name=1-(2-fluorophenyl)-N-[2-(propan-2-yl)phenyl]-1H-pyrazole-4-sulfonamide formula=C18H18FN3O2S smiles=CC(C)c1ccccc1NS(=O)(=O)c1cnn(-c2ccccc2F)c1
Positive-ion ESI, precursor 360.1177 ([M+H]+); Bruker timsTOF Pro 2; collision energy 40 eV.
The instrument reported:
93.0576 40 C6H7N+
94.0649 24 C6H8N+
106.0655 47
120.0814 470
122.0402 30
134.0973 34
135.0484 100
135.1047 77 C9H13N+
161.0513 88 C9H6FN2+
162.0595 999
225.0132 20 C9H6FN2O2S+
227.0286 23 C9H8FN2O2S+
360.1174 26 C18H19FN3O2S+
